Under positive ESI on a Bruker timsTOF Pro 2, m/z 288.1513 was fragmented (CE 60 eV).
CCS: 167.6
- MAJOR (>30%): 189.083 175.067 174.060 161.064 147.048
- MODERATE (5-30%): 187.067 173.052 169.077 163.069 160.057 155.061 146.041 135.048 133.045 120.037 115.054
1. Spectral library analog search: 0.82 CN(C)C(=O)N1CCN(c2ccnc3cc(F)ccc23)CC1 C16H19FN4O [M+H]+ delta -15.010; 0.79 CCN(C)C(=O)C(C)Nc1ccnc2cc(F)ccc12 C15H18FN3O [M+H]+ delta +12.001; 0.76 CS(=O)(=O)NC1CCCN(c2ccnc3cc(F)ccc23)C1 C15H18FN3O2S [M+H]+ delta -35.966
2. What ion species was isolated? [M+H]+
3. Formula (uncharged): C16H18FN3O
4. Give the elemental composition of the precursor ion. C16H19FN3O+
5. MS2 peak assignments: 189.083 C11H10FN2+; 175.067 C10H8FN2+; 174.060 C10H7FN2+; 163.069 C9H8FN2+; 147.048 C9H6FN+
6. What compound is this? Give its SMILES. CCC(=O)N1CCN(c2ccnc3cc(F)ccc23)CC1
